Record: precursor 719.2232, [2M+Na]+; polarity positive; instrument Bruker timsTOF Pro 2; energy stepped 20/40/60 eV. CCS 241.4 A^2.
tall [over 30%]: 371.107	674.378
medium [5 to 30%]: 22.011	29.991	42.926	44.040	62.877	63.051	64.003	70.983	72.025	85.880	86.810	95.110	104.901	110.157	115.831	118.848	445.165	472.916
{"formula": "C17H18ClFN4O", "smiles": "CN(C(=O)c1ccc(Cl)c(F)c1)C1CCCN(c2cccnn2)C1"}
